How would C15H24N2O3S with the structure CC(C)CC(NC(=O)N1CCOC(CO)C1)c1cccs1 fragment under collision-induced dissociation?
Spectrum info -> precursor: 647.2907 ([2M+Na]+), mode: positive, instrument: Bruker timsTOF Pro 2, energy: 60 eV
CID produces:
large: m/z 335.1399 [C15H24N2NaO3S+]
medium: m/z 115.0845 173.0576
small: m/z 73.0298 [C3H5O2+] 83.0611 [C4H7N2+] 90.0426 98.0597 [C5H8NO+] 109.0663 140.0725 192.0822 [C9H15NNaS+]
Collision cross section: 251.8
